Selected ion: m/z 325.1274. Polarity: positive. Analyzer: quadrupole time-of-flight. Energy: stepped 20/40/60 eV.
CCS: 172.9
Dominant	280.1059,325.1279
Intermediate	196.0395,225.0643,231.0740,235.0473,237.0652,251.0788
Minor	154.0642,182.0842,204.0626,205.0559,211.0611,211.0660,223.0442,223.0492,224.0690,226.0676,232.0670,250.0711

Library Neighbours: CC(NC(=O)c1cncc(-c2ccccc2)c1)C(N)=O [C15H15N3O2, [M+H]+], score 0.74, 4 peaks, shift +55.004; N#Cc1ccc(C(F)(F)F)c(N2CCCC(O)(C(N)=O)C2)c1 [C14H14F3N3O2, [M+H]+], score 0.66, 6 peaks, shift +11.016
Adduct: [M+H]+
Candidate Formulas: C10H21N4O6P (+0.8 ppm), C15H15F3N4O (+1.0 ppm), C13H12N10O (+1.8 ppm), C11H22FN4O2PS (+5.0 ppm); 56 CHNOPSFCl formulas within 10 ppm
Formula: C15H15F3N4O
Fragments: 280.1059 C14H13F3N3+, 251.0788 C13H10F3N2+, 237.0652 C12H8F3N2+, 235.0473 C12H6F3N2+, 225.0643 C11H8F3N2+
Neutral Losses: CH3NO (formamide (or NH3 + CO)) to 280.1059
Groups: amide, secondary amine, benzene ring, pyridine, piperazine, trifluoromethyl
Smiles: NC(=O)C1CN(c2cc(C(F)(F)F)nc3ccccc23)CCN1
Name: 4-[2-(trifluoromethyl)quinolin-4-yl]piperazine-2-carboxamide
